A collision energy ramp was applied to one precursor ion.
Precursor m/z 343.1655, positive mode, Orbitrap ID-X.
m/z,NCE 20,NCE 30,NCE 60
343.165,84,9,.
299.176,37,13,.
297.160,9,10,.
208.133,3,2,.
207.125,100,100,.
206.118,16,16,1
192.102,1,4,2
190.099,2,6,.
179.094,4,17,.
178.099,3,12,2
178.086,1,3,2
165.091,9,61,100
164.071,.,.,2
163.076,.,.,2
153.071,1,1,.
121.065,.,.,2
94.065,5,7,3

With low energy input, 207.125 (C12H17NO2+) is the prominent product ion; with high energy input, 165.091 (C10H13O2+) is.
adduct	[M+H]+
fragments	299.176 C18H23N2O2+; 297.160 C18H21N2O2+; 207.125 C12H17NO2+; 206.118 C12H16NO2+; 179.094 C10H13NO2+; 178.099 C11H14O2+; 165.091 C10H13O2+
formula	C19H22N2O4
smiles	COc1cc2c(cc1OC)CCN(C(C(=O)O)c1cccnc1)CC2
